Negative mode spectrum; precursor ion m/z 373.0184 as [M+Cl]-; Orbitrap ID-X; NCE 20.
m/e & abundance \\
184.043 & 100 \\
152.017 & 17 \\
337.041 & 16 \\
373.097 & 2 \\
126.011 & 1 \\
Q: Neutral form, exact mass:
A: 338.0492
Q: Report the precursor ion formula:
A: C15H15Cl2N2O3S-
Q: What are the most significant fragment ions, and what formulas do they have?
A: 337.041 C15H14ClN2O3S-
Q: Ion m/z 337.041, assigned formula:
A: C15H14ClN2O3S-
Q: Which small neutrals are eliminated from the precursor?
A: ClH (hydrogen chloride) to 337.041
Q: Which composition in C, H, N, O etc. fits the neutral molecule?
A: C15H15ClN2O3S
Q: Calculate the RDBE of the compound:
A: 9
Q: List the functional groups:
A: ester; methoxy; urea; benzene ring; thiophene; aryl chloride
Q: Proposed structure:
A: COC(=O)c1c(NC(=O)Nc2cccc(Cl)c2)sc(C)c1C
